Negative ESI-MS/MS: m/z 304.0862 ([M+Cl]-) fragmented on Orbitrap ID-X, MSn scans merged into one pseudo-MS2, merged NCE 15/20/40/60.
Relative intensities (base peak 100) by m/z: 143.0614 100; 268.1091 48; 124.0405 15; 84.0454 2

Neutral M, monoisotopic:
269.1164
Assigned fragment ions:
268.1091 C15H14N3O2-, 143.0614 C9H7N2-, 124.0405 C6H6NO2-
Fragment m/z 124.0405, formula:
C6H6NO2-
Identify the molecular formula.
C15H15N3O2
Identify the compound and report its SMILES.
c1ccc(NC(=O)CNC(=O)C2CC2)c2cccnc12
